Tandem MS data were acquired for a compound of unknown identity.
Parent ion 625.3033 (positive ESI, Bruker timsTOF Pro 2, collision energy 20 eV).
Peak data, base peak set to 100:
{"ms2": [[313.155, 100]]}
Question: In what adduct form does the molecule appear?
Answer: [2M+H]+
Question: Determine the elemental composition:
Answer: C18H20N2O3
Question: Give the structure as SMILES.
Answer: CCN1CCN(CCOc2ccc3ccccc3c2)C(=O)C1=O
